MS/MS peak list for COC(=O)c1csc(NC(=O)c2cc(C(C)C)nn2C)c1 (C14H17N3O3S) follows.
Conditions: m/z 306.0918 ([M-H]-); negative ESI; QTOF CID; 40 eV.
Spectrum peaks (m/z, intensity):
155.0043 100
95.9916 77
138.9742 43
306.0909 34
114.9866 33
290.0602 31
181.9924 18
124.9940 18
